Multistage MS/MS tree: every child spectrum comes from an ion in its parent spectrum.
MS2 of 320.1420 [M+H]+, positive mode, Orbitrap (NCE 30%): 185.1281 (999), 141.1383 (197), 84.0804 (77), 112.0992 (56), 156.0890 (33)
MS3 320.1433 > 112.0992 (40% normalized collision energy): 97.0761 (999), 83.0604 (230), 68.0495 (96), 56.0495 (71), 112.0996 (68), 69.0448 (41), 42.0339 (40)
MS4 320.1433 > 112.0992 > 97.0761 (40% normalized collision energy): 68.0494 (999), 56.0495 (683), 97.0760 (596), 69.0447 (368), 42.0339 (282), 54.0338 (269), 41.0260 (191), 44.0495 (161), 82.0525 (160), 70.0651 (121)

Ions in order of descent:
C16H22N3O2S+ -(C10H10NO2S)-> C6H12N2+ -(CH3)-> C5H9N2+
Formula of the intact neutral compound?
C16H21N3O2S
SMILES:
CC(c1nc2ccccc2s1)N1CCN(CCC(=O)O)CC1
